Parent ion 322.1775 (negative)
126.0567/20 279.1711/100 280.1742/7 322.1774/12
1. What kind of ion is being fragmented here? [M-H]-
2. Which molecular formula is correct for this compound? C16H25N3O4
3. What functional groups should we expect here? amide, methoxy, pyrimidine
4. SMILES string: C(=O)(CC1(C)CCCC1)NCc1cn(CCOC)c(=O)[nH]c1=O
5. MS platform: Bruker timsTOF Pro 2
6. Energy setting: 20 eV
7. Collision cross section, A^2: 188.4
